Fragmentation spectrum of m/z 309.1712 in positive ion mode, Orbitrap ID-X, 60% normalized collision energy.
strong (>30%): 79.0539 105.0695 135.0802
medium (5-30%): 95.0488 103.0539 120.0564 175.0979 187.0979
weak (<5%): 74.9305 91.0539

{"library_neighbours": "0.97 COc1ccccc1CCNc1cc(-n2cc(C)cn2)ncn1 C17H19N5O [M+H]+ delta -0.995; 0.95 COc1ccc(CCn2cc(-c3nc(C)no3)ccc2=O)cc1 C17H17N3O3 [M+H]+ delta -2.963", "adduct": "[M+H]+", "candidate_formulas": "C18H20N4O (+0.7 ppm), C15H29FOS2 (-1.5 ppm), C8H18F2N10O (+2.0 ppm); 11 CHNOPSFCl formulas within 5 ppm", "formula": "C18H20N4O", "diagnostic_ions": "91.0539 = benzyl/tropylium", "name": "2-cyclopropyl-N-[2-(3-methoxyphenyl)ethyl]pyrazolo[1,5-a]pyrazin-4-amine", "smiles": "COc1cccc(CCNc2nccn3nc(C4CC4)cc23)c1"}
